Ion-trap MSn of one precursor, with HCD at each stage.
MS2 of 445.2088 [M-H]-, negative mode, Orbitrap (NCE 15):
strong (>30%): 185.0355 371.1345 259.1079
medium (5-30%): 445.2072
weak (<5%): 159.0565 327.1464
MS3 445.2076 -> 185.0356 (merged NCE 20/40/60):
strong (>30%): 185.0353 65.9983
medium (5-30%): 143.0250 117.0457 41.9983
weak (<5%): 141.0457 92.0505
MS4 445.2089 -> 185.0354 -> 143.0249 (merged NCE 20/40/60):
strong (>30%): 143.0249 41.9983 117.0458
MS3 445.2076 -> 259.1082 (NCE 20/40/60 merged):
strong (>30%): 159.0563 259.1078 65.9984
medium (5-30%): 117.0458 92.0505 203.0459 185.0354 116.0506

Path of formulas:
C22H29N4O6- -(C12H24N2O4)-> C10H5N2O2- -(C2H2O)-> C8H3N2O-
C22H29N4O6- -(C8H14N2O3)-> C14H15N2O3-
Which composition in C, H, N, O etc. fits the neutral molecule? C22H30N4O6. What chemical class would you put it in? Benzenoids > Benzene and substituted derivatives > Phenylcarbamic acid esters. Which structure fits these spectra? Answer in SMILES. CC(C)(C)OC(=O)Nc1ccc(-c2cc(C(=O)NCCCCCCC(=O)NO)no2)cc1.
